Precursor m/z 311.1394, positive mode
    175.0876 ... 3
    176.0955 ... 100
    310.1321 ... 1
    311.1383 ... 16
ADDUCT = [M+H]+
NEUTRAL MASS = 310.1317
CANDIDATE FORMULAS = C11H18N8OS (-1.0 ppm), C18H18N2O3 (+1.2 ppm), C13H19ClN6O (+4.0 ppm), C17H23ClO3 (-4.7 ppm), C11H15FN8O2 (+6.2 ppm); 40 CHNOPSFCl formulas within 10 ppm
FORMULA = C18H18N2O3
FRAGMENTS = 176.0955 C10H12N2O+, 175.0876 C10H11N2O+
GROUPS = carboxylic acid, aniline nitrogen, benzene ring
SMILES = c1(C(=O)O)cccc(CN2CCN3CCOc4cccc2c43)c1
INSTRUMENT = Bruker timsTOF Pro 2
COLLISION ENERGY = 20 eV
CCS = 172.6
